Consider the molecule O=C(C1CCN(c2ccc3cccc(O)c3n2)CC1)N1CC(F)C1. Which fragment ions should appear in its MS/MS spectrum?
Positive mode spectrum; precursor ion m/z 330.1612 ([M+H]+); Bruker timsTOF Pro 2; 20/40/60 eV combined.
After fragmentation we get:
    peak(116.050, 4) = C5H7FNO+
    peak(144.045, 9)
    peak(145.053, 4) = C9H7NO+
    peak(160.065, 2)
    peak(173.072, 46)
    peak(185.072, 2)
    peak(198.083, 2)
    peak(199.088, 10)
    peak(211.088, 3)
    peak(225.104, 5)
    peak(226.111, 4) = C14H14N2O+
    peak(227.119, 19)
    peak(237.103, 3)
    peak(255.114, 24) = C15H15N2O2+
    peak(330.163, 100) = C18H21FN3O2+
CCS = 178.2
